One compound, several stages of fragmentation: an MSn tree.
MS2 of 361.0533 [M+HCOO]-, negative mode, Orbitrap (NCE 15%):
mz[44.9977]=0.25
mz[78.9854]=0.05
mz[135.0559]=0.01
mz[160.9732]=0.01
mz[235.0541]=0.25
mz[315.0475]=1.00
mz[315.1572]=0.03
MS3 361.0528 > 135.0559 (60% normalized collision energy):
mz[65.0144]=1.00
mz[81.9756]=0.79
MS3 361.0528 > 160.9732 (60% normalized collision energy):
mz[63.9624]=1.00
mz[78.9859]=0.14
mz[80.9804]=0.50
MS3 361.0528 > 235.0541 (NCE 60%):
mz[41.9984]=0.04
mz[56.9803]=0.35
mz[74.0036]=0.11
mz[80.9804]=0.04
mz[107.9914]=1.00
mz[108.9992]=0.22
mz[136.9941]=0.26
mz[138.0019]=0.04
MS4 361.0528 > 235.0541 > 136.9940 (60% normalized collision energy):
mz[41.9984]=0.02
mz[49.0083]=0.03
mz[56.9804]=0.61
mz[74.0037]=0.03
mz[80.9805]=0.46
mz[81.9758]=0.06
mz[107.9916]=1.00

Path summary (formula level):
C13H17N2O6S2- -(C6H10O5S2)-> C7H7N2O-
C13H17N2O6S2- -(C8H12N2O4)-> C5H5O2S2-
C13H17N2O6S2- -(C2H6O4S)-> C11H11N2O2S- -(C5H8NO)-> C6H3NOS-
- Neutral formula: C12H16N2O4S2
- Enter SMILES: CS(=O)(=O)c1cc(C(=O)NCC(=O)N2CCCC2)cs1
